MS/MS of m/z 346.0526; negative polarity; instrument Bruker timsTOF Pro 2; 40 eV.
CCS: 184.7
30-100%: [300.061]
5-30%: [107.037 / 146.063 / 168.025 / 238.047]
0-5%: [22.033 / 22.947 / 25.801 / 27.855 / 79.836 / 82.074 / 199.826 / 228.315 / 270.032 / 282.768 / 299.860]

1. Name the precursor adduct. [M-H]-
2. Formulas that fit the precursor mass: C14H18ClNO5S (+1.3 ppm), C9H13ClF3N5O4 (-2.7 ppm), C12H17N3O5S2 (-3.1 ppm), C10H14ClN7O3S (+9.0 ppm); 103 CHNOPSFCl formulas within 10 ppm
3. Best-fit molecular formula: C14H18ClNO5S
4. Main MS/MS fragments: 146.063 C6H12NOS-
5. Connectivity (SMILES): CCOC1CC(N(C)S(=O)(=O)c2ccc(C(=O)O)c(Cl)c2)C1
6. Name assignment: 2-chloro-4-[(3-ethoxycyclobutyl)(methyl)sulfamoyl]benzoic acid
